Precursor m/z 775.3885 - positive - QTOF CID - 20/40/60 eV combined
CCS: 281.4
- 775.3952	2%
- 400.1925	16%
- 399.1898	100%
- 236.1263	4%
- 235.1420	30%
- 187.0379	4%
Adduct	[2M+Na]+
Formula	C20H28N2O5
Smiles	COc1ccc(C(NC(=O)C2CCCN(C(=O)C(C)(C)C)C2)C(=O)O)cc1
Name	2-{[1-(2,2-dimethylpropanoyl)piperidin-3-yl]formamido}-2-(4-methoxyphenyl)acetic acid
